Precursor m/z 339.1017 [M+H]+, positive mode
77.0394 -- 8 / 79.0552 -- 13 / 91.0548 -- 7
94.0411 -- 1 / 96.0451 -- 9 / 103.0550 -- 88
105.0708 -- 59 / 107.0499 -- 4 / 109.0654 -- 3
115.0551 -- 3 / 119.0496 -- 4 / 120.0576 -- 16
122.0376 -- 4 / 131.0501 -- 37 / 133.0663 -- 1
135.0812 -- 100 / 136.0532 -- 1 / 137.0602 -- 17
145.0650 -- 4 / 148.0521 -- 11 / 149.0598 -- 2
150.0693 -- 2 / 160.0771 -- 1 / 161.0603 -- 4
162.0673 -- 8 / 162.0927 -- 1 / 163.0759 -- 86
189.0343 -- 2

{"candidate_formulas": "C11H14F4N6S (+2.2 ppm), C15H18N2O5S (+2.3 ppm), C12H16F6O4 (-2.5 ppm), C11H9F3N10 (-5.8 ppm), C19H18N2S2 (+9.7 ppm); 95 CHNOPSFCl formulas within 10 ppm", "formula": "C15H18N2O5S", "smiles": "O(C)c1cccc2c1OCC(NS(=O)(=O)Cc1nocc1C)C2", "name": "N-(8-methoxy-3,4-dihydro-2H-1-benzopyran-3-yl)-1-(4-methyl-1,2-oxazol-3-yl)methanesulfonamide", "instrument": "Bruker timsTOF Pro 2", "collision_energy": "40 eV", "ccs": "167.7"}
